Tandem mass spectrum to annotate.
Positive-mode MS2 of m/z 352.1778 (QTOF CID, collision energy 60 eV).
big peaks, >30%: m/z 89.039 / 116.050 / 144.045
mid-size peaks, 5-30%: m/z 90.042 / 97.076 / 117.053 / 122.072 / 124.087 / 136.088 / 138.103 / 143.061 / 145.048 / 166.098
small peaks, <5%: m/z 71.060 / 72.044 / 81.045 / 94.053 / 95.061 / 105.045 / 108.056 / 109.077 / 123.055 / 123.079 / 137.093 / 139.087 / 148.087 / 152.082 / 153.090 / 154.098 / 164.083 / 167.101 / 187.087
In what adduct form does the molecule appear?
[M+H]+
Formula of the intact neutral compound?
C19H21N5O2
Structure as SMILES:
CN(C)c1nccc(C2CN(C(=O)c3cc4ccccc4[nH]3)CCO2)n1
